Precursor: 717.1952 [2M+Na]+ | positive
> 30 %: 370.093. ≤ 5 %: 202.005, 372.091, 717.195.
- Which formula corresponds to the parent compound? C13H16F3N5OS
- Instrument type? Bruker timsTOF Pro 2
- CE: stepped 20/40/60 eV
- CCS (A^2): 252.3
